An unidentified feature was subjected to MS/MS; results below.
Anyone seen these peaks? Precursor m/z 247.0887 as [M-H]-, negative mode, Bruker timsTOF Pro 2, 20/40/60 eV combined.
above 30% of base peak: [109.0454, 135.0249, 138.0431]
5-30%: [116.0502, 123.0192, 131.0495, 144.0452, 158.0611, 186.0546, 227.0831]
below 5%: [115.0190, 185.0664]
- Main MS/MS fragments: 227.0831 C13H11N2O2-; 138.0431 C6H6N2O2-; 135.0249 C8H4FO-; 123.0192 C5H3N2O2-; 116.0502 C8H6N-; 115.0190 C8H3O-; 109.0454 C7H6F-
- Which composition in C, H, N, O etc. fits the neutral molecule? C13H13FN2O2
- Structure, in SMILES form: Cc1noc(C)c1NC(=O)Cc1ccccc1F
